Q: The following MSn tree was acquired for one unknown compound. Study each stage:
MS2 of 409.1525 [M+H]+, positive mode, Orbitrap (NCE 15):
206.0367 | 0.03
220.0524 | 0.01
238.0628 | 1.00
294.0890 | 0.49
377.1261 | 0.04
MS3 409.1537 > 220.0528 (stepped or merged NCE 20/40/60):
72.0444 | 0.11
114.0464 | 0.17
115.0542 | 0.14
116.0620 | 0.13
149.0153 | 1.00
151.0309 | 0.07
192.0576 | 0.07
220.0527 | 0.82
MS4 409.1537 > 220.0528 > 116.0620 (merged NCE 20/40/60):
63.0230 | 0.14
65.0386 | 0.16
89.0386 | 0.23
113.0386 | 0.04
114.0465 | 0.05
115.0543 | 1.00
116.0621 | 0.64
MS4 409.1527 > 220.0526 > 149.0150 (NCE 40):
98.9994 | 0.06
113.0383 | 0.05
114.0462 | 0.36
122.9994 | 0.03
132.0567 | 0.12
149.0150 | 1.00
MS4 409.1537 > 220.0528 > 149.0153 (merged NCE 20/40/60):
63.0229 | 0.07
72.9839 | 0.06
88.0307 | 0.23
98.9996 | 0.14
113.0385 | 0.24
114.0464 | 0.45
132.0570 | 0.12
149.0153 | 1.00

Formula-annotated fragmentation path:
C20H26ClN2O5+ -(C8H15NO4)-> C12H11ClNO+
formula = C20H25ClN2O5
class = Hydropyridines
smiles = CCOC(=O)C1=C(COCCN)NC(C)=C(C(=O)OC)C1c1ccccc1Cl
name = Levamlodipine
